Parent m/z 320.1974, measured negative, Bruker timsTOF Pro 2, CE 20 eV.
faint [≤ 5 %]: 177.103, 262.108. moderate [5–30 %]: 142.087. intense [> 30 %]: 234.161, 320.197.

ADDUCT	[M-H]-
CANDIDATE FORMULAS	C17H27N3O3 (-1.8 ppm), C15H26F3N3O (+5.9 ppm), C16H32ClNO3 (-7.5 ppm); 15 CHNOPSFCl formulas within 10 ppm
FORMULA	C17H27N3O3
FRAGMENTS	234.161 C13H20N3O-; 177.103 C10H13N2O-; 142.087 C7H12NO2-
SMILES	Cc1nn(C)c(C)c1CC(C)C(=O)N(CC(C)C(=O)O)C1CC1
NAME	3-{N-cyclopropyl-2-[(1,3,5-trimethyl-1H-pyrazol-4-yl)methyl]propanamido}-2-methylpropanoic acid
